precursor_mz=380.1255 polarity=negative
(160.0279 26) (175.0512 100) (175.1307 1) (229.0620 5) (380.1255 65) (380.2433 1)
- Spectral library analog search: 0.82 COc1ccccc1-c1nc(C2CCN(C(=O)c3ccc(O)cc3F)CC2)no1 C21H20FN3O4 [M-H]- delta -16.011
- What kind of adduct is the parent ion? [M-H]-
- Enter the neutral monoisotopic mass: 381.1325
- What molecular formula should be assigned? C20H19N3O5
- What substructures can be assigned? amide; imide; methoxy; benzene ring
- Best-matching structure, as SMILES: COc1ccccc1C(=O)NCCC(=O)Nc1ccc2c(c1)C(=O)N(C)C2=O
- Which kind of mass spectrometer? Bruker timsTOF Pro 2
- Which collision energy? stepped 20/40/60 eV
- CCS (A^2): 193.9
